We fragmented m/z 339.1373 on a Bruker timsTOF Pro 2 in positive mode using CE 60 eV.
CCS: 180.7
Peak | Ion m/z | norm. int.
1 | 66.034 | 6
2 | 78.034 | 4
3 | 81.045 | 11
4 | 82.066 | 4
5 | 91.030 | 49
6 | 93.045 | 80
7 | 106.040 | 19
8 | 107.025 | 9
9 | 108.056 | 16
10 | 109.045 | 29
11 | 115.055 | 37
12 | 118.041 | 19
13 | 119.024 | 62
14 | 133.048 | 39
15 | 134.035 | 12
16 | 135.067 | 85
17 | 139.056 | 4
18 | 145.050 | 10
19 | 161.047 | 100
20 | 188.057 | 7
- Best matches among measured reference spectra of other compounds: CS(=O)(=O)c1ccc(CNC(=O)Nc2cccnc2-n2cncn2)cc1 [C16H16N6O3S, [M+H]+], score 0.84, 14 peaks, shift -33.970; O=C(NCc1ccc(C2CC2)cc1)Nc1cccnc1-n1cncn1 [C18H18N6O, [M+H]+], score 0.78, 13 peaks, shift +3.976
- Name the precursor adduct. [M+H]+
- Possible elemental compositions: C17H15FN6O (+2.6 ppm), C10H23N6O3PS (+3.0 ppm), C13H20F2N2O6 (+3.2 ppm); 69 CHNOPSFCl formulas within 10 ppm
- Write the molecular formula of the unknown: C17H15FN6O
- The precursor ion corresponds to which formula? C17H16FN6O+
- For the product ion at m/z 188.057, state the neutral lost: C9H10FN
- Diagnostic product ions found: 109.045 = fluorobenzyl
- Any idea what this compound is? 3-[(1R,2S)-2-(4-fluorophenyl)cyclopropyl]-1-[2-(1H-1,2,4-triazol-1-yl)pyridin-3-yl]urea
- Top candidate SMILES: c1(-n2cncn2)ncccc1NC(=O)NC1CC1c1ccc(F)cc1
